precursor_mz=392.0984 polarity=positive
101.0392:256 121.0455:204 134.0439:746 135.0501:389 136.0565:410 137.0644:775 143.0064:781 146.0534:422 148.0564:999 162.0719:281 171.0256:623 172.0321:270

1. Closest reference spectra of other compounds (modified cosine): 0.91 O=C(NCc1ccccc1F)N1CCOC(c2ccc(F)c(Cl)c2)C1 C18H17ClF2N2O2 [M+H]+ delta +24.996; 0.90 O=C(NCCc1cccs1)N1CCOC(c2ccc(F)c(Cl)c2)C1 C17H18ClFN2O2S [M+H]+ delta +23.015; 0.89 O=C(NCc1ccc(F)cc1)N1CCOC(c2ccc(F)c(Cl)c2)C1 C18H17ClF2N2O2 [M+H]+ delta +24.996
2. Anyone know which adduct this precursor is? [M+H]+
3. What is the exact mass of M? 391.0899
4. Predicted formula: C19H16ClF2N3O2
5. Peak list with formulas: 162.0719 C10H9FN+; 143.0064 C7H5ClF+
6. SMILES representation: N#Cc1ccc(F)c(CNC(=O)N2CCOC(c3ccc(F)c(Cl)c3)C2)c1
7. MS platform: Bruker timsTOF Pro 2
8. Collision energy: 60 eV
9. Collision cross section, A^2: 189.8
